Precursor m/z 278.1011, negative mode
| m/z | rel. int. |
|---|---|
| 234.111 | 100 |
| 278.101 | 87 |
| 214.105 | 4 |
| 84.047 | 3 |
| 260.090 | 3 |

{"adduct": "[M-H]-", "candidate_formulas": "C12H16F3NO3 (+0.5 ppm), C18H17NS (+0.7 ppm), C15H15F2NO2 (+4.6 ppm), C18H14FNO (+8.7 ppm), C10H15F6NO (+9.3 ppm); 22 CHNOPSFCl formulas within 10 ppm", "formula": "C12H16F3NO3", "precursor_ion": "C12H15F3NO3-", "fragments": "234.111 C11H15F3NO-; 214.105 C11H14F2NO-; 84.047 C4H6NO-", "smiles": "O=C(O)C1CC1C(=O)NC1CCCC(C(F)(F)F)C1", "instrument": "Bruker timsTOF Pro 2", "collision_energy": "20 eV", "ccs": "163.3"}
